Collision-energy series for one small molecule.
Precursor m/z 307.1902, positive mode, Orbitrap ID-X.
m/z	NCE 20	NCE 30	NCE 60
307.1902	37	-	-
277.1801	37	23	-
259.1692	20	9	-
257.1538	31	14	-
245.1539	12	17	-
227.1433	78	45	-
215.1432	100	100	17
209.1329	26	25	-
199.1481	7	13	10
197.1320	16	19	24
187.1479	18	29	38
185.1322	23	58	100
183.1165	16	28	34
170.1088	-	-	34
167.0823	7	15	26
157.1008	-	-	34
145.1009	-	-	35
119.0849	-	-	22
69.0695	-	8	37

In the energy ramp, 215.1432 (C15H19O+) starts as the base peak and 185.1322 (C14H17+) ends as it.
adduct: [M+H]+
fragments: 277.1801 C17H25O3+; 259.1692 C17H23O2+; 257.1538 C17H21O2+; 245.1539 C16H21O2+; 227.1433 C16H19O+; 215.1432 C15H19O+; 199.1481 C15H19+; 197.1320 C15H17+
formula: C18H26O4
smiles: COC(=O)CCC1(C)C(C)=CC(=O)C23COCC2CCCC13
